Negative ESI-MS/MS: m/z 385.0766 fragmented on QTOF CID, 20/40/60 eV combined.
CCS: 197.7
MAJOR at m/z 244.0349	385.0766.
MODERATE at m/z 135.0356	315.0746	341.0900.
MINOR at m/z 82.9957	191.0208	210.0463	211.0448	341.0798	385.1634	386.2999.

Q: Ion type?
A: [M-H]-
Q: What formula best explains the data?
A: C18H15FN4O3S
Q: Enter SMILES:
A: O=C(O)C1CCCN1C(=O)c1nc(-c2cccs2)n(-c2ccc(F)cc2)n1
